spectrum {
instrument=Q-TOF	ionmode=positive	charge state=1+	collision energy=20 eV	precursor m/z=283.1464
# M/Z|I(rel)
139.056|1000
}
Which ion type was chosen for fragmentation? [M+H]+. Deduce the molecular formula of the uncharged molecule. C14H19FN2O3. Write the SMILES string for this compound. COc1ccc(CN2CCOC(C)C2C(N)=O)cc1F. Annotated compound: (2R,3S)-4-[(3-fluoro-4-methoxyphenyl)methyl]-2-methylmorpholine-3-carboxamide.
